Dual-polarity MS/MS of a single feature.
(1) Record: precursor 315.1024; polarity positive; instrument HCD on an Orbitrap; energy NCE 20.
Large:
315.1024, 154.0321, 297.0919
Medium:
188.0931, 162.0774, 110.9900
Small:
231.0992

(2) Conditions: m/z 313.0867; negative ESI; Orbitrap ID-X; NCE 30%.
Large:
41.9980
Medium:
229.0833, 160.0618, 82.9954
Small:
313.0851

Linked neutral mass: 314.0951 from 315.1024 as [M+H]+, 314.0940 from 313.0867 as [M-H]-
1. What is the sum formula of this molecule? C14H14N6OS
2. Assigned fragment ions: from the [M+H]+ precursor, 297.0919 C14H13N6S+, 188.0931 C9H10N5+, 162.0774 C7H8N5+, 154.0321 C7H8NOS+, 110.9900 C5H3OS+
3. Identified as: N-(2-((6-(1H-pyrazol-1-yl)pyridazin-3-yl)amino)ethyl)thiophene-2-carboxamide
4. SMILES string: O=C(NCCNc1ccc(-n2cccn2)nn1)c1cccs1
